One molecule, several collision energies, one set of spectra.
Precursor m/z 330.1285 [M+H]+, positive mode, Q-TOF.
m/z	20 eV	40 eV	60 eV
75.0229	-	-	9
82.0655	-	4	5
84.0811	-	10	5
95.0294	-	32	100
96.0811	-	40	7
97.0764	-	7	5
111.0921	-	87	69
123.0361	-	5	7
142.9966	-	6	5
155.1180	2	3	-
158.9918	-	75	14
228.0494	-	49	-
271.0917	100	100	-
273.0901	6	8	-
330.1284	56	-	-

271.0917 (C12H16FN2O2S+) dominates at low energy and 95.0294 (C6H4F+) at high energy.
Question: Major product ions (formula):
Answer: 271.0917 C12H16FN2O2S+; 228.0494 C10H11FNO2S+; 158.9918 C6H4FO2S+; 111.0921 C6H11N2+; 96.0811 C6H10N+; 95.0294 C6H4F+
Question: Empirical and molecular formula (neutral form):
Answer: C14H20FN3O3S
Question: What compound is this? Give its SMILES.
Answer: c1(S(=O)(=O)NC2CCN(CCC(N)=O)CC2)ccc(F)cc1
